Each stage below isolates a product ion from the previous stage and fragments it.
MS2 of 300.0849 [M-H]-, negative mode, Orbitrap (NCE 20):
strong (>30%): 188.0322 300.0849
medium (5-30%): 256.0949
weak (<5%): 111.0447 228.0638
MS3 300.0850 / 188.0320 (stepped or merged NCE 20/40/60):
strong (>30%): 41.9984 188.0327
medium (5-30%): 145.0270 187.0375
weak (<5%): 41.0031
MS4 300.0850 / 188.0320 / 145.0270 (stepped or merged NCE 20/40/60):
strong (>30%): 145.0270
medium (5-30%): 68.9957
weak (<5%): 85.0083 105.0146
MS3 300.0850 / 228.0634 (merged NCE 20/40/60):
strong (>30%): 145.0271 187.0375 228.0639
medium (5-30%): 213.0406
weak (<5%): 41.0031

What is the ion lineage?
C14H13F3NO3-, minus FH5O3 gives C14H8F2N-
Formula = C14H14F3NO3
Smiles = O=C(O)CC1(NC(=O)c2cccc(C(F)(F)F)c2)CCC1
